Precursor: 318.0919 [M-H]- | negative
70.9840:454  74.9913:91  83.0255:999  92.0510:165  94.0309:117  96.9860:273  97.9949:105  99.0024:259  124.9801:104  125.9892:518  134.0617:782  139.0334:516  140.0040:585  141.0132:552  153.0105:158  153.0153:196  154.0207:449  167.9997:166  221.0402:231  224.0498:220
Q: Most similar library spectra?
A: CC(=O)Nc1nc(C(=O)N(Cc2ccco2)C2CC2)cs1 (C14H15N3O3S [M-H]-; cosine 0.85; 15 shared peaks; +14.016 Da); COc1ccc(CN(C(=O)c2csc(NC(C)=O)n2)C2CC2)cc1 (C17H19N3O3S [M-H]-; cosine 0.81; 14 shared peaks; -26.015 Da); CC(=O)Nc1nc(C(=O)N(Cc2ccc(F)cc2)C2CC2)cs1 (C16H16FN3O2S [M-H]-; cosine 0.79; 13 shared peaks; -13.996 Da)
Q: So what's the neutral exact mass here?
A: 319.0991
Q: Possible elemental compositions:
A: C9H16F3N3O6 (+0.2 ppm), C15H17N3O3S (+0.4 ppm), C15H14F5NO (-1.2 ppm), C16H18NO4P (+5.7 ppm); 60 CHNOPSFCl formulas within 10 ppm
Q: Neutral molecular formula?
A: C15H17N3O3S
Q: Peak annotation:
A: 221.0402 C10H9N2O2S-, 141.0132 C5H5N2OS-, 140.0040 C5H4N2OS-, 139.0334 C6H7N2S-, 134.0617 C8H8NO-, 125.9892 C4H2N2OS-, 99.0024 C3H3N2S-, 96.9860 C3HN2S-
Q: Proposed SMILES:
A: N(Cc1ccc(C)o1)(C(=O)c1csc(NC(C)=O)n1)C1CC1
Q: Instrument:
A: Bruker timsTOF Pro 2
Q: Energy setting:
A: 40 eV
Q: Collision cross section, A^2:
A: 180.3
